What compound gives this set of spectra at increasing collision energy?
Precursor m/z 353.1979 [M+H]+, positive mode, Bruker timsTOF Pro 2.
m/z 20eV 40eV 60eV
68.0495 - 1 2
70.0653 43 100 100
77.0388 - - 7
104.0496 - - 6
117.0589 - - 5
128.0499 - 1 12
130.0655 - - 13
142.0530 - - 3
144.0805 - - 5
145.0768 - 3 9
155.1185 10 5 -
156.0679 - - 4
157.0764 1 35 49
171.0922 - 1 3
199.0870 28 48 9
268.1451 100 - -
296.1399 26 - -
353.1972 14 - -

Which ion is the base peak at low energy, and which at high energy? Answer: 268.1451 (C16H18N3O+) and 70.0653 (C4H8N+), respectively.
{"fragments": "296.1399 C17H18N3O2+, 268.1451 C16H18N3O+, 199.0870 C12H11N2O+, 157.0764 C10H9N2+, 128.0499 C9H6N+, 70.0653 C4H8N+", "formula": "C20H24N4O2", "smiles": "C(=O)(NC1CC1)C1CCCN1C(=O)CCc1cnn(-c2ccccc2)c1"}
